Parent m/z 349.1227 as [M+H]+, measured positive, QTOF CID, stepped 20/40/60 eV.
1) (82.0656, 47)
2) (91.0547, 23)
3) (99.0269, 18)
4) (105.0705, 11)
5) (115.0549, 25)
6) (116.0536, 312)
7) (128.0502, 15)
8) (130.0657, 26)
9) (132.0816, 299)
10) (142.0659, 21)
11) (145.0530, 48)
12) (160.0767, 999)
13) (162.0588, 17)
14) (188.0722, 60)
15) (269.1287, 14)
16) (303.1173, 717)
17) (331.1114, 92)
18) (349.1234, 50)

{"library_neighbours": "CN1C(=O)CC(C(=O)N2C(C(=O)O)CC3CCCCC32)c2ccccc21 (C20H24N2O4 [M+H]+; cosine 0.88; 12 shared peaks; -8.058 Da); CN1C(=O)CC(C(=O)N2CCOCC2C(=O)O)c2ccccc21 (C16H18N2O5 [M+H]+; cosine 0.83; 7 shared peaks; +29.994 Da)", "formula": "C17H20N2O4S", "smiles": "CN1C(=O)CC(C(=O)NC2(C(=O)O)CCSCC2)c2ccccc21"}
